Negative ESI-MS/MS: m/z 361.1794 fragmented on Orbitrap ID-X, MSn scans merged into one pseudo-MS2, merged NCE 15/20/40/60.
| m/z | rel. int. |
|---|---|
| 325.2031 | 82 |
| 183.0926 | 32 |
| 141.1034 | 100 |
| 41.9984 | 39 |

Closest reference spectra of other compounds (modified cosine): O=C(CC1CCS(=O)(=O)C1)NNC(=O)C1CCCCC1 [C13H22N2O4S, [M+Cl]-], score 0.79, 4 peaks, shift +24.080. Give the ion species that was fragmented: [M+Cl]-. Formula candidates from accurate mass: C11H30N6O3S (0.0 ppm), C15H31FO6 (-1.4 ppm), C19H26N4O (-2.0 ppm), C18H30O5 (+2.1 ppm), C13H31ClN4O3 (+4.7 ppm); 11 CHNOPSFCl formulas within 5 ppm. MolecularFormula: C19H26N4O. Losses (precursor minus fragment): ClH (hydrogen chloride) to 325.2031. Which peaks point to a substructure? 41.9984 = cyanate. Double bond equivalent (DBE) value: 9. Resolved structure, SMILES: CCC(NC(=O)CCC1CCNC1)c1ncc(-c2ccccc2)[nH]1.
